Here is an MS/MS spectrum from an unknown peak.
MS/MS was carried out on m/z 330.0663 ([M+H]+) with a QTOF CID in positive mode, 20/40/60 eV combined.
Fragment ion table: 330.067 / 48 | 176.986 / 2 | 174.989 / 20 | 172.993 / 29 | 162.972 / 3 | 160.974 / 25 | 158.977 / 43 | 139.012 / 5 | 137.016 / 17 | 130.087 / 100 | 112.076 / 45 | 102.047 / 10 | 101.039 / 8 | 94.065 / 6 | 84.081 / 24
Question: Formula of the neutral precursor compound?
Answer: C15H17Cl2NO3
Question: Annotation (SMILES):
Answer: O=C(O)C1CCN(C(=O)CCc2ccc(Cl)cc2Cl)CC1
